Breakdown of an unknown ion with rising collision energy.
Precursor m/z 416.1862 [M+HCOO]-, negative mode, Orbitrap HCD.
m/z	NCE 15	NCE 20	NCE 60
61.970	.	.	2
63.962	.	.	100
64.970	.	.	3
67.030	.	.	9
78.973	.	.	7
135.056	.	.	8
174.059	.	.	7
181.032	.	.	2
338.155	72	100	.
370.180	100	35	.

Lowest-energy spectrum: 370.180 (C17H28N3O4S-) on top. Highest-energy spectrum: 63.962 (O2S-) on top.
1. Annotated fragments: 370.180 C17H28N3O4S-, 338.155 C16H24N3O3S-, 63.962 O2S-
2. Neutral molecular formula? C17H29N3O4S
3. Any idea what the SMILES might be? COC1(CS(=O)(=O)NC2CC(Cn3cccn3)CC2O)CCCCC1
